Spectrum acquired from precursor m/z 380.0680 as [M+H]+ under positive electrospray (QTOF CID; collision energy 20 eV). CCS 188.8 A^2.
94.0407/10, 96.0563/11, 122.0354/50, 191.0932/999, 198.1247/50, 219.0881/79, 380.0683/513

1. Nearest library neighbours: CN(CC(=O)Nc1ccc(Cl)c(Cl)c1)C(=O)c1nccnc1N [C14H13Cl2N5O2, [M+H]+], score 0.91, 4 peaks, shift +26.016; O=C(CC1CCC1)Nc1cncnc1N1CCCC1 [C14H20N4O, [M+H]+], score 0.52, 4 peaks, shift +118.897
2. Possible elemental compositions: C16H15Cl2N5O2 (+1.2 ppm), C15H17F3NO3PS (-3.1 ppm), C19H13ClF3NO2 (+5.4 ppm); 159 CHNOPSFCl formulas within 10 ppm
3. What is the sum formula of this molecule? C16H15Cl2N5O2
4. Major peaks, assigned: 219.0881 C10H11N4O2+, 191.0932 C9H11N4O+, 122.0354 C5H4N3O+
5. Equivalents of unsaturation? 11
6. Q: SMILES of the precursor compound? Nc1nccnc1C(=O)N1CCCC1C(=O)Nc1cc(Cl)cc(Cl)c1
